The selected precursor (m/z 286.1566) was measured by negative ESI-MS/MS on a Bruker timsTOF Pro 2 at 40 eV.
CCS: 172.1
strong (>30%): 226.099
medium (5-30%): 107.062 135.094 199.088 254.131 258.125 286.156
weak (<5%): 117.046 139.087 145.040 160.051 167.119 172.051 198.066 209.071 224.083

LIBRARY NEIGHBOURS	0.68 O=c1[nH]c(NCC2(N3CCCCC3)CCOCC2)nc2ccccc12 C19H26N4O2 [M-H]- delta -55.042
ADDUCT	[M-H]-
FORMULA	C16H21N3O2
SMILES	COCCC1(CNc2nc3ccccc3c(=O)[nH]2)CCC1
